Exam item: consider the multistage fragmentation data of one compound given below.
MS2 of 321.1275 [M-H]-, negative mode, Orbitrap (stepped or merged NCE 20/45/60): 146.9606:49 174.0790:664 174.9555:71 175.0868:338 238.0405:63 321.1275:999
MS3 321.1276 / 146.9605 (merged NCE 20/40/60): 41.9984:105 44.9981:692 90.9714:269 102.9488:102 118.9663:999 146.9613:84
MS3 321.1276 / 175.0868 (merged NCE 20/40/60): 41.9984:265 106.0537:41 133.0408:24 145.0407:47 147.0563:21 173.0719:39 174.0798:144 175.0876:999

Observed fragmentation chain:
C16H21N2O3S-, minus C6H10O2S gives C10H11N2O-
1. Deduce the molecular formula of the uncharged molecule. C16H22N2O3S
2. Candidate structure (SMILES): O=C1CCCN1c1ccc(NS(=O)(=O)C2CCCCC2)cc1
3. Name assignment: N-[4-(2-oxopyrrolidin-1-yl)phenyl]cyclohexanesulfonamide
